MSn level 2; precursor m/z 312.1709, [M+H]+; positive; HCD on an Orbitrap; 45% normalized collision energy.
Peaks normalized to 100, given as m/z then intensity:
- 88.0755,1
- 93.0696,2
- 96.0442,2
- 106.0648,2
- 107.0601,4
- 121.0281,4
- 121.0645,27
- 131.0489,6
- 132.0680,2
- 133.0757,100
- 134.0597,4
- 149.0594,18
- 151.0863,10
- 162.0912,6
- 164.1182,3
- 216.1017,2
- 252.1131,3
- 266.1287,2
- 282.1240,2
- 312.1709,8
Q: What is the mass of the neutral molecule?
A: 311.1634
Q: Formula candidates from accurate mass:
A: C18H21N3O2 (+0.8 ppm), C13H24F3N3S (-2.2 ppm), C15H22FN3O3 (-2.9 ppm), C10H25N5O4S (+2.9 ppm), C16H26NO3P (-4.5 ppm); 13 CHNOPSFCl formulas within 5 ppm
Q: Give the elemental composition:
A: C18H21N3O2
Q: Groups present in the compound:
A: amide, benzene ring, pyridine
Q: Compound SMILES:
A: O=C(c1ccccc1OCC)N(C)C1CN(c2ccccn2)C1
